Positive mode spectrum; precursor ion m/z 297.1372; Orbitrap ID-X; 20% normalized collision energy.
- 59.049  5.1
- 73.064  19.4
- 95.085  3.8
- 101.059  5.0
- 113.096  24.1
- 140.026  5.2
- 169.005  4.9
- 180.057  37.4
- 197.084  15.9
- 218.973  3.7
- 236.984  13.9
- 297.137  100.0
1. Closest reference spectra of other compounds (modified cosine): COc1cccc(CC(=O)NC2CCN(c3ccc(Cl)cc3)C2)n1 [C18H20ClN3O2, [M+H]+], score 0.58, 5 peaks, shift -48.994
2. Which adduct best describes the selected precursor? [M+H]+
3. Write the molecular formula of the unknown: C15H21ClN2O2
4. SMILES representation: COCC(C)C(=O)NC1CCN(c2ccc(Cl)cc2)C1
